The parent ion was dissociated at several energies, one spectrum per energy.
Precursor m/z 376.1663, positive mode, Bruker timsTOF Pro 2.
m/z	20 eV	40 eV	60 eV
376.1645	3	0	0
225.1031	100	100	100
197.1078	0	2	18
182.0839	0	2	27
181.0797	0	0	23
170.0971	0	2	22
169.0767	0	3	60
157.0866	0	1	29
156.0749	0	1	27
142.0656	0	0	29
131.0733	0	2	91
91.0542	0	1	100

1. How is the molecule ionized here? [M+H]+
2. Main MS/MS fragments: 225.1031 C14H13N2O+; 197.1078 C13H13N2+; 182.0839 C12H10N2+; 169.0767 C11H9N2+; 91.0542 C7H7+
3. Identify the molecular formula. C22H21N3O3
4. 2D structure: CC(=O)Nc1ccc(OC(=O)c2nn(-c3ccc(C)cc3)c3c2CCC3)cc1
5. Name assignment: 4-acetamidophenyl 1-(4-methylphenyl)-1H,4H,5H,6H-cyclopenta[c]pyrazole-3-carboxylate
